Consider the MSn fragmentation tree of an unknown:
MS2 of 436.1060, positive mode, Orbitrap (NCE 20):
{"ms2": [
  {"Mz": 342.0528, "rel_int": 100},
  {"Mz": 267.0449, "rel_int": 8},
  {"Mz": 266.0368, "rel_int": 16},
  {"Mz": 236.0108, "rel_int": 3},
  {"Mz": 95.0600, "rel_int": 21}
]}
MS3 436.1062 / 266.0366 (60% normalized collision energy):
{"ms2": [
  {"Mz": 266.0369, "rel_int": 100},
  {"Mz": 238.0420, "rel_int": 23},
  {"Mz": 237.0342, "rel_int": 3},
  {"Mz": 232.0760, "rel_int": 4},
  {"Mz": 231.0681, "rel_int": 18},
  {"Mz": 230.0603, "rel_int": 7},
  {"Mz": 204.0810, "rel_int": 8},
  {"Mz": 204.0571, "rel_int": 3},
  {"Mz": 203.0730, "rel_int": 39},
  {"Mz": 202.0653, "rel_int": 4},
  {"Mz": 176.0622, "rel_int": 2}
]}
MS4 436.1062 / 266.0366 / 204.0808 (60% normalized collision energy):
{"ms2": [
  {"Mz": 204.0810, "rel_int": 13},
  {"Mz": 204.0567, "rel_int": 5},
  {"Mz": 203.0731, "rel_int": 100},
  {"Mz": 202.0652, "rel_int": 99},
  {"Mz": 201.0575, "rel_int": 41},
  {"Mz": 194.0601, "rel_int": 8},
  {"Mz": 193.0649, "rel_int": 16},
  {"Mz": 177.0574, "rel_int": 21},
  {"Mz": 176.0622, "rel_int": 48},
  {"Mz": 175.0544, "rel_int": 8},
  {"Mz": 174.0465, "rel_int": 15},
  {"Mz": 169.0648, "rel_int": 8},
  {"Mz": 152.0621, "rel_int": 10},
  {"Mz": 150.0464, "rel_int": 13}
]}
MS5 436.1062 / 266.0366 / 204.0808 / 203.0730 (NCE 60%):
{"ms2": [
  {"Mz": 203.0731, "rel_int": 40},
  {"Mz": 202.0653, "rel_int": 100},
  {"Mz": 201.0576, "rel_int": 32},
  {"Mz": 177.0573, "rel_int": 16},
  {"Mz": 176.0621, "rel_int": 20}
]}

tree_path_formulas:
C23H19ClN3O4+, minus C7H10N2O3 gives C16H9ClNO+
1. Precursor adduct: [M+H]+
2. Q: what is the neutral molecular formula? C23H18ClN3O4
3. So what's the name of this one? Mcl1-IN-1
4. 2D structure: O=C(O)COc1ccccc1C(Nc1ccccn1)c1cc(Cl)c2cccnc2c1O
